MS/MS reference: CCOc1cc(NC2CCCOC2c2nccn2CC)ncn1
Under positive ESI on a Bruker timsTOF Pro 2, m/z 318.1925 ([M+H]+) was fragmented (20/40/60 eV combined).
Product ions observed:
81.0450 | 7 <C4H5N2+> / 82.0530 | 11 <C4H6N2+> / 97.0765 | 5 <C5H9N2+> / 109.0762 | 10 <C6H9N2+> /
110.0840 | 11 <C6H10N2+> / 123.0556 | 12 <C6H7N2O+> / 123.0921 | 3 <C7H11N2+> / 137.0711 | 5 <C7H9N2O+> /
149.1075 | 3 <C9H13N2+> / 151.0869 | 53 <C8H11N2O+> / 179.1183 | 100 <C10H15N2O+> / 318.1929 | 87 <C16H24N5O2+>
CCS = 177.6
